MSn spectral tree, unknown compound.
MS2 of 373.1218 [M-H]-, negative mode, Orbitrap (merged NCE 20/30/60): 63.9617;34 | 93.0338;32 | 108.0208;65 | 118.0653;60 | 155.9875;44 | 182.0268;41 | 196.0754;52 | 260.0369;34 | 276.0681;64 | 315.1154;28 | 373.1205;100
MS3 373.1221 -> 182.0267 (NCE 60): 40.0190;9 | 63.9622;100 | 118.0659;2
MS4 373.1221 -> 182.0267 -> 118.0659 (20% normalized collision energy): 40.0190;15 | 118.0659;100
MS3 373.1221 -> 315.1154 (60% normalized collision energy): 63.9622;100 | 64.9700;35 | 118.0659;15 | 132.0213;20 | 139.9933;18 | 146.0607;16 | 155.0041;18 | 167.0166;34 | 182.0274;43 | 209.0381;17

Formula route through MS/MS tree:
C19H21N2O4S- -(C11H13NO2)-> C8H8NO2S- -(O2S)-> C8H8N-
C19H21N2O4S- -(C2H2O2)-> C17H19N2O2S-
Best-fit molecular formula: C19H22N2O4S. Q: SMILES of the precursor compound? CC(NS(=O)(=O)c1ccc(OCC(=O)NC2CC2)cc1)c1ccccc1.
